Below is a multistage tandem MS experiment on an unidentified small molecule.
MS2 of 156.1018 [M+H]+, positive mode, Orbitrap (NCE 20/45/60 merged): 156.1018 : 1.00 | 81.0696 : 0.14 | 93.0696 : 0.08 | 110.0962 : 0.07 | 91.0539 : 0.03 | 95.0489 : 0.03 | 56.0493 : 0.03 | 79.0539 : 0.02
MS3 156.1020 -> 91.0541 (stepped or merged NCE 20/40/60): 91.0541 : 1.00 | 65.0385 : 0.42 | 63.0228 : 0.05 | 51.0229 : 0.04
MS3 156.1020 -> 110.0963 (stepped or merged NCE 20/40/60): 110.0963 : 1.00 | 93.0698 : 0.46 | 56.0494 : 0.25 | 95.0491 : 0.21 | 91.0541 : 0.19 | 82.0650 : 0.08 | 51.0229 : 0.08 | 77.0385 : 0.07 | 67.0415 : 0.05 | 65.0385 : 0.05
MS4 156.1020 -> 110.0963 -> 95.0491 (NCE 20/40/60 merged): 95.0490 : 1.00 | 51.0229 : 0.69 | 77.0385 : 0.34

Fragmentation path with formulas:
C8H14NO2+ -(CH7NO2)-> C7H7+
C8H14NO2+ -(CH2O2)-> C7H12N+
Formula	C8H13NO2
Smiles	O=C(O)C12CCC(CC1)NC2
